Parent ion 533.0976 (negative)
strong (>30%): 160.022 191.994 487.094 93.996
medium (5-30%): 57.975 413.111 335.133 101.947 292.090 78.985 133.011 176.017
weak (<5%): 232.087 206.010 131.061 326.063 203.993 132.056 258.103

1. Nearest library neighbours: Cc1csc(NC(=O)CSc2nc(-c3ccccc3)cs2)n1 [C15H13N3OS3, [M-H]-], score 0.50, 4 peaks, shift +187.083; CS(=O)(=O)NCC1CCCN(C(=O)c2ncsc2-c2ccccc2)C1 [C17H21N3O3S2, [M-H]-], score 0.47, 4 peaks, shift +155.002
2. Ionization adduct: [M+HCOO]-
3. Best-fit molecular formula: C22H24N4O3S3
4. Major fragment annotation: 131.061 C8H7N2-, 93.996 CH4NO2S-, 78.985 CH3O2S-, 57.975 CNS-
5. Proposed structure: CS(=O)(=O)N1CCN(c2ccccc2NC(=O)CSc2nc(-c3ccccc3)cs2)CC1
6. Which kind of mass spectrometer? Orbitrap ID-X, MSn scans merged into one pseudo-MS2
7. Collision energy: merged NCE 15/20/40/60
